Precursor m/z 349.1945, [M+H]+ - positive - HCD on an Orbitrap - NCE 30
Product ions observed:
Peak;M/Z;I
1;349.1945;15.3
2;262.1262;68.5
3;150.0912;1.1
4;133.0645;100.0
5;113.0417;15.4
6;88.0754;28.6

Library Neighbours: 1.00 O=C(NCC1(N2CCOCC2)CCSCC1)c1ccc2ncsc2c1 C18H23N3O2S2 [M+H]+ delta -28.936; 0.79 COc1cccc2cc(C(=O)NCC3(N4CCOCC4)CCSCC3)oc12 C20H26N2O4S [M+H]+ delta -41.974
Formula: C19H28N2O2S
Groups: amide; tertiary amine; thioether; benzene ring; morpholine
Smiles: Cc1ccc(C)c(C(=O)NCC2(N3CCOCC3)CCSCC2)c1
